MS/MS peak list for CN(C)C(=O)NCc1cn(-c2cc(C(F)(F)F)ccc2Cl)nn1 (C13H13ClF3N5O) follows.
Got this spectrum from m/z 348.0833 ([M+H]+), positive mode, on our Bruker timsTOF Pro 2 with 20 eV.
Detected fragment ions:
dominant (> 30 %): [303.026 [C11H7ClF3N4O+],232.014]
intermediate (5–30 %): [275.020,348.084 [C13H14ClF3N5O+],250.025,72.045 [C3H6NO+],320.078,125.072]
minor (≤ 5 %): [89.071 [C3H9N2O+]]
